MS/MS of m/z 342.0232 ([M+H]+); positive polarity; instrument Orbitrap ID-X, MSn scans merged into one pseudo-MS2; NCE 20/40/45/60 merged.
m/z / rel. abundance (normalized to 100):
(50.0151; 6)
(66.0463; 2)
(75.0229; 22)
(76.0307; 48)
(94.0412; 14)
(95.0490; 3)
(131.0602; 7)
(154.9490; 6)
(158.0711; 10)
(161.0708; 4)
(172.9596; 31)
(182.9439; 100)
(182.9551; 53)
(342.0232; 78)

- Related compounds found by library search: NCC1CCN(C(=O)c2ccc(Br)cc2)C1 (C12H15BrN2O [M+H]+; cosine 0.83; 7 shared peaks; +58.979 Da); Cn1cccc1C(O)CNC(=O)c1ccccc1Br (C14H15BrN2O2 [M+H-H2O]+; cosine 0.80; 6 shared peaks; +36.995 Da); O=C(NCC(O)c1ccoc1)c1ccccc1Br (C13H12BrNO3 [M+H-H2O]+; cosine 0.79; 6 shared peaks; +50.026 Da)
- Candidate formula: C16H12BrN3O
- Looking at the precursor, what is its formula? C16H13BrN3O+
- Assign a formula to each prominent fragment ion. 182.9439 C7H4BrO+, 158.0711 C9H8N3+, 154.9490 C6H4Br+, 76.0307 C6H4+, 75.0229 C6H3+
- Annotated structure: O=C(Nc1ccc(-c2ccn[nH]2)cc1)c1ccc(Br)cc1
